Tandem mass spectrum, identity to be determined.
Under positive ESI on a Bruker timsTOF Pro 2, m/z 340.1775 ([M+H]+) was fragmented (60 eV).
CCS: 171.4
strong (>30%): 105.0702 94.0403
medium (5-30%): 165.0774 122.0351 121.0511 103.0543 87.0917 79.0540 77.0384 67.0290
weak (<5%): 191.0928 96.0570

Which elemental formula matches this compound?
C18H21N5O2
Q: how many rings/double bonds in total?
11
Annotation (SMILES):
O=C(Cc1ccc(C)cc1)N1CCN(C(=O)c2nccnc2N)CC1
So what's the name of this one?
1-[4-(3-aminopyrazine-2-carbonyl)piperazin-1-yl]-2-(4-methylphenyl)ethan-1-one
